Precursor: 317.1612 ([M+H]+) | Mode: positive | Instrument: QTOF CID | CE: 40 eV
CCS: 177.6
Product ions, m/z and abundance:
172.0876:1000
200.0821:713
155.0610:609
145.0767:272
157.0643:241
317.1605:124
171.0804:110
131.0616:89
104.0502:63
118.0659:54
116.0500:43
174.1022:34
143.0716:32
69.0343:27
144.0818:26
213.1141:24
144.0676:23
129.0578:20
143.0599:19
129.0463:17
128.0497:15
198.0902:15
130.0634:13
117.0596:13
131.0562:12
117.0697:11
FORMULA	C16H20N4O3
SMILES	CN(C(=O)c1cccc(Nc2cnn(C)c2)c1)C1COCC1O
